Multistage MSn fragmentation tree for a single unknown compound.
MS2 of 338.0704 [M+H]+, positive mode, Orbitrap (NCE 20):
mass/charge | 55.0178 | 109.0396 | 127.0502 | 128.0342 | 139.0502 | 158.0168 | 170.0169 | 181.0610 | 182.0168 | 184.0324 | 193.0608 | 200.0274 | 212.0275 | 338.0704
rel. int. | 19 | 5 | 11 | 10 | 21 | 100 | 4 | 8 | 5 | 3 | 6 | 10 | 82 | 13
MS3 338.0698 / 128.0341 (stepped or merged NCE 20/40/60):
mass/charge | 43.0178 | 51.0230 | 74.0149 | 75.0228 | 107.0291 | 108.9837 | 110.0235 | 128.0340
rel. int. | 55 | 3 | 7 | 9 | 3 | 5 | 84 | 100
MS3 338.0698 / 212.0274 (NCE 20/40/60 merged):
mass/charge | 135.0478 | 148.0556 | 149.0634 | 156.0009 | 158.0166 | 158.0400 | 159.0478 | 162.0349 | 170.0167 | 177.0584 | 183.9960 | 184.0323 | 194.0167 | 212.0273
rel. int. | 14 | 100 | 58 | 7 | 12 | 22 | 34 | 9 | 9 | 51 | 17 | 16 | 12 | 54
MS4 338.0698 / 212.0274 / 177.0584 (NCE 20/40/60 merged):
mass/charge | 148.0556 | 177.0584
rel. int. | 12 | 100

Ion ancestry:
C15H14ClFN3O3+, minus C5H6N2O2 gives C10H8ClFNO+, minus Cl gives C10H8FNO+
Formula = C15H13ClFN3O3
Smiles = c1(F)ccc(NC(=O)C2CN(C(=O)c3cc(C)on3)C2)cc1Cl
